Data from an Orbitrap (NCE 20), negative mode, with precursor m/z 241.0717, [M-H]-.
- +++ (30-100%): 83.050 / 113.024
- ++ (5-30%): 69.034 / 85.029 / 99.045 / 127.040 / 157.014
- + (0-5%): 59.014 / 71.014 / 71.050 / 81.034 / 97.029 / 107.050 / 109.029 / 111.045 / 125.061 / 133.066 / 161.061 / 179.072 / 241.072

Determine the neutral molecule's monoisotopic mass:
242.0790
Give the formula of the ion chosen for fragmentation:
C11H13O6-
Composition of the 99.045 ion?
C5H7O2-
Which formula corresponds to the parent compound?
C11H14O6
What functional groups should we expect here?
lactone; alcohol
Compound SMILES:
CC=CC1OC2=C(C(=O)OC2(C)O)C(O)C1O
Compound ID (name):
Massarilactone D
